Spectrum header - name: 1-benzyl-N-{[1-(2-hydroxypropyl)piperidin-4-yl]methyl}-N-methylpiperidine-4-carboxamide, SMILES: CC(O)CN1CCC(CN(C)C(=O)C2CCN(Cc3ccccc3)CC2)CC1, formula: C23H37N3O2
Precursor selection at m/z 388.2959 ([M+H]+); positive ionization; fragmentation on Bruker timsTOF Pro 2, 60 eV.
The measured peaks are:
strong (>30%): 91.0546
medium (5-30%): 98.0969 156.1382
weak (<5%): 65.0379 82.0650 174.1282 202.1224
CCS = 197.8
